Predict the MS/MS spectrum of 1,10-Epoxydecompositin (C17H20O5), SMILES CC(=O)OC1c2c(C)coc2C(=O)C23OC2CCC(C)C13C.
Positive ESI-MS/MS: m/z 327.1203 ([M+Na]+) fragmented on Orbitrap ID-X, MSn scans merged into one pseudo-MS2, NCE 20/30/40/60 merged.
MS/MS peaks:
peak_mz,rel_int,assignment
43.0178,0.02,C2H3O+
91.0541,0.03,C7H7+
141.0699,0.02,
156.0932,0.02,
175.0755,0.11,C11H11O2+
199.1119,0.04,C14H15O+
212.0834,0.08,C14H12O2+
215.1066,0.03,C14H15O2+
227.1069,0.28,C15H15O2+
267.0994,0.04,C15H16NaO3+
327.1205,1.00,C17H20NaO5+
